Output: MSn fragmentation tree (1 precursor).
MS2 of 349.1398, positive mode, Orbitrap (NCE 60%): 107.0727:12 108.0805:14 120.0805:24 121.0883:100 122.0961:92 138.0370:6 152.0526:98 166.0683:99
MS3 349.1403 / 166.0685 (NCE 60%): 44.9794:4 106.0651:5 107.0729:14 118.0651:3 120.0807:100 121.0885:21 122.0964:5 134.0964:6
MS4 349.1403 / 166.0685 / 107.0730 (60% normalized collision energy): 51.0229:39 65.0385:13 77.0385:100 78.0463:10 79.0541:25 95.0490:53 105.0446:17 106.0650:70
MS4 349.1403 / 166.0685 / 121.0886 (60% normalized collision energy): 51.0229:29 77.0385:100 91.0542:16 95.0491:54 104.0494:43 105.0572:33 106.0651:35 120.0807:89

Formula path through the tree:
C18H25N2OS2+, minus C9H13NOS gives C9H12NS+, minus C2H3S gives C7H9N+
C18H25N2OS2+, minus C9H13NOS gives C9H12NS+, minus CHS gives C8H11N+
adduct: [M+H]+
formula: C18H24N2OS2
smiles: CN(C)c1ccc(SCOCSc2ccc(N(C)C)cc2)cc1
